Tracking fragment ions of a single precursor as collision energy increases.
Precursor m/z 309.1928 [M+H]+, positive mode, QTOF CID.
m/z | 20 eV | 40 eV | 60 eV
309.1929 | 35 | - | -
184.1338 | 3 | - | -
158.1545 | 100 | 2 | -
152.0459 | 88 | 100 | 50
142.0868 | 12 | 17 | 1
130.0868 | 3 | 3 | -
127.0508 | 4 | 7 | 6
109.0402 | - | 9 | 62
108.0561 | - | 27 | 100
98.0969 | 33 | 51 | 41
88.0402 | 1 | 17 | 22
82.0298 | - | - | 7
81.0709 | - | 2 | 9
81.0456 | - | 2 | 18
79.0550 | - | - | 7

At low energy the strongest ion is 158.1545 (C9H20NO+), but at high energy 108.0561 (C5H6N3+) outgrows it.
Q: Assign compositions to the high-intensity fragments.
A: 158.1545 C9H20NO+; 152.0459 C6H6N3O2+; 142.0868 C7H12NO2+; 109.0402 C5H5N2O+; 108.0561 C5H6N3+; 98.0969 C6H12N+; 81.0456 C4H5N2+
Q: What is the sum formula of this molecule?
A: C15H24N4O3
Q: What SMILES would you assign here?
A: CCCOC1CCCN(C(=O)Nc2ccnc(OC)n2)CC1
